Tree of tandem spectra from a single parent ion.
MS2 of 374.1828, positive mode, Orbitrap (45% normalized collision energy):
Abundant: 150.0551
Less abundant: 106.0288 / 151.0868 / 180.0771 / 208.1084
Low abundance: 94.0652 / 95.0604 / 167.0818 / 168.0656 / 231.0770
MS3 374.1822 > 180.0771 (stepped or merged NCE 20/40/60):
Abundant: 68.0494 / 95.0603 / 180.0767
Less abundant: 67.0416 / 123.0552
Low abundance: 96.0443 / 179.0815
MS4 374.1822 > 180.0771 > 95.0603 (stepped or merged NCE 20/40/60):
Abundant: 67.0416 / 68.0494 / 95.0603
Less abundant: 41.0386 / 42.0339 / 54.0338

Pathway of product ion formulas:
C18H24N5O4+ -(C10H14N2O2)-> C8H10N3O2+ -(C3H3NO2)-> C5H7N2+
1. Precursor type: [M+H]+
2. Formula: C18H23N5O4
3. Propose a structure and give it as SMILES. Cn1c(N2CCC(NCc3cc4c(cn3)OCCO4)C2)cc(=O)n(C)c1=O
